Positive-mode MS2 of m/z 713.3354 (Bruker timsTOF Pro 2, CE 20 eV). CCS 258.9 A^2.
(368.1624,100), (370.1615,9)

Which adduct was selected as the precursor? [2M+Na]+. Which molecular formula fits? C15H27N3O4S.
